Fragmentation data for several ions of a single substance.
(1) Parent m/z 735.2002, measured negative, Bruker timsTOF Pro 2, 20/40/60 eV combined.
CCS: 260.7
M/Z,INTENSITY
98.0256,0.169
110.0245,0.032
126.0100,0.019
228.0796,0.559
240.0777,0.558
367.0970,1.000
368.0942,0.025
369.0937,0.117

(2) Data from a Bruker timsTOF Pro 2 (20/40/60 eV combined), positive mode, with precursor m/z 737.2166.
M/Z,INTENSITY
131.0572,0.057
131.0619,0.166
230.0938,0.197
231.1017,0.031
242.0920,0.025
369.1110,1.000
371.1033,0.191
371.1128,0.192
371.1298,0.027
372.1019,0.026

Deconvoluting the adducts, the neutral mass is 368.1037 from 735.2002 as [2M-H]-; 368.1047 from 737.2166 as [2M+H]+.
FORMULA: C19H17ClN4O2
FRAGMENTS: from the [2M+H]+ precursor, 369.1110 C19H18ClN4O2+
SMILES: O=C(NCc1nc2ccccc2[nH]1)C1CC(=O)N(c2ccc(Cl)cc2)C1
